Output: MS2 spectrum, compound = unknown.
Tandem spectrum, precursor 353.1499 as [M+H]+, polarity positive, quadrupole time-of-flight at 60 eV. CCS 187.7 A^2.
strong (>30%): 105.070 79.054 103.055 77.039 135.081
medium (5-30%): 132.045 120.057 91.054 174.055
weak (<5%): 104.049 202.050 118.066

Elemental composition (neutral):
C20H20N2O4
Name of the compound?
3-(2,5-dioxopyrrolidin-1-yl)-N-[1-(2-methoxyphenyl)ethyl]benzamide
Write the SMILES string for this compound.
COc1ccccc1C(C)NC(=O)c1cccc(N2C(=O)CCC2=O)c1
